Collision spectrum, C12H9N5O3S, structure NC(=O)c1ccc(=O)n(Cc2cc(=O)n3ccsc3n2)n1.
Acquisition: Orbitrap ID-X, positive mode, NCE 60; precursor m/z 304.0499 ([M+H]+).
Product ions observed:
- STRONG (30-100%): 55.018
- MEDIUM (5-30%): 137.017 [C6H5N2S+]; 152.028; 175.033
- WEAK (0-5%): 62.018; 80.013 [C4H2NO+]; 97.039 [C4H5N2O+]; 125.017 [C5H5N2S+]; 131.060; 150.996 [C6H3N2OS+]; 165.012 [C7H5N2OS+]; 203.028
